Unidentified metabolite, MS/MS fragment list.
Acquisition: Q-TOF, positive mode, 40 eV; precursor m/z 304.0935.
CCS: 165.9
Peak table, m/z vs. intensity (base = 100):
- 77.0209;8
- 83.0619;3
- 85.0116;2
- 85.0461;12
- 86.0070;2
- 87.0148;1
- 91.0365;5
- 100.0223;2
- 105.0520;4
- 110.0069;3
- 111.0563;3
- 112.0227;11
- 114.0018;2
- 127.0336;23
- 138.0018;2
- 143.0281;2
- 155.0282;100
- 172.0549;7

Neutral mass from [M+H]+: 304.0935 - 1.0073 = 303.0862 Da.
There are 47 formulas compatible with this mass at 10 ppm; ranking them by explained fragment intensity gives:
C9H16F3N3O3S -0.7 ppm, 100%
C12H15F2N3O2S +3.0 ppm, 100%
C9H19F2N3O2S2 -8.1 ppm, 100%
C7H10F5N7O -1.6 ppm, 99%
C8H15F2N3O7 -5.2 ppm, 98%
Both C12H15F2N3O2S and C9H16F3N3O3S account for the product ions equally. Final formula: C12H15F2N3O2S (+3.0 ppm, RDBE 6).
Peak-by-peak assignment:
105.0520 C5H7F2+, loss of C7H9N3O2S
91.0365 C4H5F2+, loss of C8H11N3O2S
85.0461 C5H6F+, loss of C7H10FN3O2S
77.0209 C3H3F2+, loss of C9H13N3O2S
Fragment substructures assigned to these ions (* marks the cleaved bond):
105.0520 *CC1CC(F)(F)C1
91.0365 *C1CC(F)(F)C1
77.0209 *CC(F)(F)C*
These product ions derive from Cc1nc(CNC(=O)CC2CC(F)(F)C2)sc1C(N)=O, molecular formula C12H15F2N3O2S.
